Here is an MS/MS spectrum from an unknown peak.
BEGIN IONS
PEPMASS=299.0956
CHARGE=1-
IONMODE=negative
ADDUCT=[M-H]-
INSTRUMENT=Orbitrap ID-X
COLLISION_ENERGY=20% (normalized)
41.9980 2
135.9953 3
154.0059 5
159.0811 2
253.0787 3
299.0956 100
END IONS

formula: C17H17ClN2O
smiles: Cc1cc(C)c(C=NNC(=O)c2cccc(Cl)c2)c(C)c1
